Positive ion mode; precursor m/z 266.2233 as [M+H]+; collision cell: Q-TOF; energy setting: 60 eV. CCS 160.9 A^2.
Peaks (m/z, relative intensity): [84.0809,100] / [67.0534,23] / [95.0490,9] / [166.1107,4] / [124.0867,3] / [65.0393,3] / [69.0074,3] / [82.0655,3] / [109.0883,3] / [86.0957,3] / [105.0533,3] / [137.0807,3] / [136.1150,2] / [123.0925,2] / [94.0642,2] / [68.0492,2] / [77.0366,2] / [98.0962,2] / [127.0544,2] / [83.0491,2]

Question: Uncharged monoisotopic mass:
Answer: 265.2154
Question: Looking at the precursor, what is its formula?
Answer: C15H28N3O+
Question: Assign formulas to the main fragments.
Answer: 166.1107 C9H14N2O+; 95.0490 C6H7O+; 84.0809 C5H10N+; 67.0534 C5H7+; 65.0393 C5H5+
Question: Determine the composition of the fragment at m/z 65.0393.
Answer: C5H5+
Question: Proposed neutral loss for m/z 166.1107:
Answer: C6H14N
Question: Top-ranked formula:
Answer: C15H27N3O
Question: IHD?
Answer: 4
Question: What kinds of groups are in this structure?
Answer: amide, primary amine, tertiary amine, pyrrolidine
Question: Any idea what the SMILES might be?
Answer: NC1CCCC1C(=O)N1CCC(CN2CCCC2)C1
